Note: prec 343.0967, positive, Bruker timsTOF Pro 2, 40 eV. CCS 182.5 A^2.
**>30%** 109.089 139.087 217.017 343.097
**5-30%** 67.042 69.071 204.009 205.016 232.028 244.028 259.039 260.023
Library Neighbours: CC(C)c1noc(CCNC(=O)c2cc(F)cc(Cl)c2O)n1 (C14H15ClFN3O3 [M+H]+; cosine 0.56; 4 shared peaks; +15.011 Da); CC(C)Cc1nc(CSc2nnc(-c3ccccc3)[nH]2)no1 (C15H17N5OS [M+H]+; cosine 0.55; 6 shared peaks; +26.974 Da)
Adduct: [M+H]+
Candidate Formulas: C11H19FN2O7S (-0.8 ppm), C7H15F5N6O2S (-0.9 ppm), C15H14N6O2S (-1.4 ppm), C17H15ClN4O2 (+3.1 ppm); 100 CHNOPSFCl formulas within 10 ppm
Formula: C17H15ClN4O2
Fragments: 260.023 C12H7ClN3O2+; 259.039 C12H8ClN4O+; 244.028 C12H7ClN3O+; 232.028 C11H7ClN3O+; 217.017 C11H6ClN2O+; 205.016 C10H6ClN2O+; 139.087 C7H11N2O+
Smiles: CC(C)Cc1nc(Cn2cc(C#N)c(=O)c3cc(Cl)ccc32)no1
